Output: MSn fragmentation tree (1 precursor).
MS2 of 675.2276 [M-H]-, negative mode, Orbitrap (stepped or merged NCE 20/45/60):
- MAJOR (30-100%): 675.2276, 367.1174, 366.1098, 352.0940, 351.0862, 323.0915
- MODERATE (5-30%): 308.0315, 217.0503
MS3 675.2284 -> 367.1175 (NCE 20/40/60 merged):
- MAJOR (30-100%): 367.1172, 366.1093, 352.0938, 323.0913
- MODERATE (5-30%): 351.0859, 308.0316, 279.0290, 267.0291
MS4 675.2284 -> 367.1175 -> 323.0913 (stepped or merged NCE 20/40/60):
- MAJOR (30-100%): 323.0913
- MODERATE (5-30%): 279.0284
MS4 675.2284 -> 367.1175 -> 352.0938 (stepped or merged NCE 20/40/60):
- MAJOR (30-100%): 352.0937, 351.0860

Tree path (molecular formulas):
C33H39O15- -(C12H20O9)-> C21H19O6- -(C2H4O)-> C19H15O5-
C33H39O15- -(C12H20O9)-> C21H19O6- -(CH3)-> C20H16O6-
Chemical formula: C33H40O15
Which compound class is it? Flavonoids / Flavonoid glycosides
Pathway, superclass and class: Shikimates and Phenylpropanoids > Flavonoids > Flavonols
Inferred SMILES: COc1ccc(-c2oc3c(CC=C(C)C)c(O)cc(O)c3c(=O)c2OC2OC(C)C(O)C(O)C2OC2OC(CO)C(O)C(O)C2O)cc1
Best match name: Sagittatoside A
Occurs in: Epimedium sagittatum, Epimedium grandiflorum, Epimedium diphyllum
